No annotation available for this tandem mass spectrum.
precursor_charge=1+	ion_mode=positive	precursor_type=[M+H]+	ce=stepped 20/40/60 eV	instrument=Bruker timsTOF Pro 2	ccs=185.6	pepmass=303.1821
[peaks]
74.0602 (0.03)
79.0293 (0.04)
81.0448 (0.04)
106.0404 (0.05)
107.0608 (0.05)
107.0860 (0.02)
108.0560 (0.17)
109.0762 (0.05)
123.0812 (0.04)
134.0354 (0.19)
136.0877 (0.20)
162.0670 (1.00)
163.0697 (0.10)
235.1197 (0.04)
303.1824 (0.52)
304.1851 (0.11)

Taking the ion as [M+H]+, the neutral mass is 303.1821 - 1.0073 = 302.1748 Da.
There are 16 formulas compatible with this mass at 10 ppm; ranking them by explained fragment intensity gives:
C16H22N4O2 +1.8 ppm, 90%
C11H23ClN8 +4.6 ppm, 73%
C9H19FN10O +6.9 ppm, 33%
C13H23FN4O3 -2.0 ppm, 31%
C13H26N4O2S -9.3 ppm, 31%
C11H23ClN8 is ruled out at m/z 123.0812, a fragment that C16H22N4O2 explains as C8H11O+.
Note: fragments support C16H22N4O2 best. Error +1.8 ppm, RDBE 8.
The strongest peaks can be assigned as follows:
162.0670 C8H8N3O+, loss of C8H15NO
136.0877 C7H10N3+, loss of C9H13NO2
134.0354 C6H4N3O+, loss of C10H19NO
109.0762 C6H9N2+, loss of C10H14N2O2
108.0560 C5H6N3+, loss of C11H17NO2
The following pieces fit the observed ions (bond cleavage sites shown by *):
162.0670 *C(=O)Nc1cnc(C2CC2)nc1
136.0877 *Nc1cnc(C2CC2)nc1
This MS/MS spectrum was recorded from O=C(Nc1cnc(C2CC2)nc1)NC1CCOC(C2CC2)C1, which has the formula C16H22N4O2.
